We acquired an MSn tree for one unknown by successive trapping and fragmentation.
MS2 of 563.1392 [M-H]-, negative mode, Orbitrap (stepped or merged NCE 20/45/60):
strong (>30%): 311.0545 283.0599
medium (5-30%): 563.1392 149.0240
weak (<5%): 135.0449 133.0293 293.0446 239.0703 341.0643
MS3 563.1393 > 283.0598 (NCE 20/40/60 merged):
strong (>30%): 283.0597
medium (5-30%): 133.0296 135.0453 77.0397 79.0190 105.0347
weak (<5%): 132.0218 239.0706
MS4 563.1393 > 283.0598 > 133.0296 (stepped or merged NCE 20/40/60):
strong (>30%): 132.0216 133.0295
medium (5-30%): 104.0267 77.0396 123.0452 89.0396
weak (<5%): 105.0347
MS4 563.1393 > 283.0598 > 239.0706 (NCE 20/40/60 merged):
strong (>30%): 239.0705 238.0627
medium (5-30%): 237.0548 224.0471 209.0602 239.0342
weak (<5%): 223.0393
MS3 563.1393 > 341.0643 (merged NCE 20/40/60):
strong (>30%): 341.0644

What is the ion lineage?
C26H27O14- -(C10H16O9)-> C16H11O5- -(C8H6O3)-> C8H5O2-
C26H27O14- -(C10H16O9)-> C16H11O5- -(CO2)-> C15H11O3-
C26H27O14- -(C8H14O7)-> C18H13O7-
Formula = C26H28O14
Class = Phenylpropanoids and polyketides > Isoflavonoids > Isoflavonoid C-glycosides
Smiles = O=c1c(-c2ccc(O)cc2)coc2c(C3OC(CO)C(O)C(OC4OCC(O)C(O)C4O)C3O)c(O)cc(O)c12
